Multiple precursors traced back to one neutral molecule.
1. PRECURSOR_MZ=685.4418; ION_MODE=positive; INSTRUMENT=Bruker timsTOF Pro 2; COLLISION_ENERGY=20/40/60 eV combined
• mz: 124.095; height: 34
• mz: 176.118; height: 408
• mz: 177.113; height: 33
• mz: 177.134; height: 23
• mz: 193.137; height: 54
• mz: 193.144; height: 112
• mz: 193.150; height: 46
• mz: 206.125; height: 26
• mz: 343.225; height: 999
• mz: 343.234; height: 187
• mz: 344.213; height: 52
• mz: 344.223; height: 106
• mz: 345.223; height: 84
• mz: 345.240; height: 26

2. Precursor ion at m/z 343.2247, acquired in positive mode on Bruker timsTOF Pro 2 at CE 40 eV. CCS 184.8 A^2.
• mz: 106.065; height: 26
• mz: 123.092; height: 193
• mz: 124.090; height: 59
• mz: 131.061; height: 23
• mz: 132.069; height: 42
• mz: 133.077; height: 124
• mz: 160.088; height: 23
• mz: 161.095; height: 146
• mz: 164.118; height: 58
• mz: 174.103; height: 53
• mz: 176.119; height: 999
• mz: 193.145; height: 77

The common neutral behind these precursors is 342.2173 from 685.4418 as [2M+H]+, 342.2174 from 343.2247 as [M+H]+.
Elemental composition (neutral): C18H26N6O
Which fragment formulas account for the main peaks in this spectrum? from the [2M+H]+ precursor, 343.225 C18H27N6O+; 193.144 C10H17N4+; 177.113 C9H13N4+; 176.118 C10H14N3+
Report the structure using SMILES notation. c1(CC(=O)N2CCCC2c2ccc(N(C)C)nn2)c(C)nn(C)c1C
